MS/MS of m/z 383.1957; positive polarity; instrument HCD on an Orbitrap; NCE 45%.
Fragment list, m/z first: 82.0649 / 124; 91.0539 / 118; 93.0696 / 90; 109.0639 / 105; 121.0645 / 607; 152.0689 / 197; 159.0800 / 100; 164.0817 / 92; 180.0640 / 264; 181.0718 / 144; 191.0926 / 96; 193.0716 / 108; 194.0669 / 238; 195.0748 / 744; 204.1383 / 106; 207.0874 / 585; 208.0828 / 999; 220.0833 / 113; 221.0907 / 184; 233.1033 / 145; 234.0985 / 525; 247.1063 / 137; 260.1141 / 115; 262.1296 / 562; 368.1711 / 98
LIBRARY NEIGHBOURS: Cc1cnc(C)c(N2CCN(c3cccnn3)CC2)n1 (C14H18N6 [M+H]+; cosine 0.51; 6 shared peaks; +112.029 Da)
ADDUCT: [M]+
CANDIDATE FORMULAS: C20H25N5O3 (+1.3 ppm), C20H33NO2S2 (+2.6 ppm), C16H29F3N3O2P (+3.4 ppm), C15H26ClN9O (+3.6 ppm), C14H27F2N5O5 (-4.6 ppm); 28 CHNOPSFCl formulas within 5 ppm
FORMULA: C20H25N5O3
PRECURSOR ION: C20H25N5O3+
SMILES: COc1ccccc1CC1CCN(c2nc3c(c(=O)[nH]c(=O)n3C)n2C)CC1
